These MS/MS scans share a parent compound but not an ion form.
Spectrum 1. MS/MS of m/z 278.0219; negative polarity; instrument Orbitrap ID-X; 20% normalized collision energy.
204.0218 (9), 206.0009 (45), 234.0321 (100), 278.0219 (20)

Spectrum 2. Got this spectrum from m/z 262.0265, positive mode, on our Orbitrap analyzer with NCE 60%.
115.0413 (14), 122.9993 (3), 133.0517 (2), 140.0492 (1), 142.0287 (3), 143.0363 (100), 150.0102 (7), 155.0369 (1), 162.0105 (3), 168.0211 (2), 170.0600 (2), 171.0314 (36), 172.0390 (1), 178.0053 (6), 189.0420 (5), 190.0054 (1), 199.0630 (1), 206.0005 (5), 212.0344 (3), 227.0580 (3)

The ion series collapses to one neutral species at 279.0292 from 278.0219 as [M-H]-, 279.0298 from 262.0265 as [M+H-H2O]+.
formula	C13H10ClNO4
fragments	from the [M-H]- precursor, 234.0321 C12H9ClNO2-; 206.0009 C10H5ClNO2-; 204.0218 C11H7ClNO-
smiles	O=C(O)c1c[nH]cc1-c1cc(Cl)c2c(c1)OCCO2
